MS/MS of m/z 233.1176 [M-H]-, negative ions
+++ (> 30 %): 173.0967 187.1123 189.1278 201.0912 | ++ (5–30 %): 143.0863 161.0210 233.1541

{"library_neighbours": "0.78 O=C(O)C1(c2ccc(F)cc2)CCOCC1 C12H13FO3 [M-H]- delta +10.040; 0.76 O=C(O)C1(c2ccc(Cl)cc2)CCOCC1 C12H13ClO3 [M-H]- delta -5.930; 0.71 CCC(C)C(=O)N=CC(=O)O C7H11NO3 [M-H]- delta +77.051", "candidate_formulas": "C9H19ClN4O (+0.6 ppm), C8H19N4O2P (+1.3 ppm), C14H18O3 (-3.1 ppm); 5 CHNOPSFCl formulas within 5 ppm", "formula": "C14H18O3", "precursor_ion": "C14H17O3-", "fragments": "201.0912 C13H13O2-, 189.1278 C13H17O-, 187.1123 C13H15O-, 173.0967 C12H13O-, 143.0863 C11H11-", "rdbe": "6", "smiles": "Cc1ccc(C2(C(=O)O)CCOCC2)cc1C", "instrument": "Orbitrap ID-X", "collision_energy": "NCE 20"}
